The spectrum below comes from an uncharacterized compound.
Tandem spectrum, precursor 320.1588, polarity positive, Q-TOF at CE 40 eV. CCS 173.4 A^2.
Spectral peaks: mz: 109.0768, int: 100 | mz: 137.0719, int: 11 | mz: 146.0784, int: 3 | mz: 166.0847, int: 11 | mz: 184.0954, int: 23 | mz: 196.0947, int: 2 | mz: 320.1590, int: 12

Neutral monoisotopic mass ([M+H]+): 320.1588 - 1.0073 = 319.1515 Da
Formula: C14H20F3N3O2, +2.4 ppm, RDBE 5 (one of 31 candidates at 10 ppm).
With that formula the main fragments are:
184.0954 C7H13F3NO+, loss of C7H8N2O
166.0847 C7H11F3N+, loss of C7H10N2O2
146.0784 C7H10F2N+, loss of C7H11FN2O2
Fragment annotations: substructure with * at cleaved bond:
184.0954 *N1CCCC(O)(C(F)(F)F)CC1
166.0847 *N1CCCC(*)(C(F)(F)F)CC1
Everything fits 2-(1,5-dimethyl-1H-pyrazol-4-yl)-1-[4-hydroxy-4-(trifluoromethyl)azepan-1-yl]ethan-1-one, C14H20F3N3O2, SMILES Cc1c(CC(=O)N2CCCC(O)(C(F)(F)F)CC2)cnn1C.
